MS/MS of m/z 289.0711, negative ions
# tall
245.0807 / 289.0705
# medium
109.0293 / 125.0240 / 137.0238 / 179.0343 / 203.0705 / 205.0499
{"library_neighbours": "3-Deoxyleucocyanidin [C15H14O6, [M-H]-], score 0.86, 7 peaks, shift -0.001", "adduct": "[M-H]-", "formula": "C15H14O6", "rdbe": "9", "np_class": "Shikimates and Phenylpropanoids; Flavonoids; Flavan-3-ols", "smiles": "Oc1cc(O)c2c(c1)OC(c1ccc(O)c(O)c1)C(O)C2", "reported_from": "Camellia sinensis, Vitis vinifera, Malus pumila and 507 more", "instrument": "Orbitrap ID-X", "collision_energy": "20% (normalized)"}
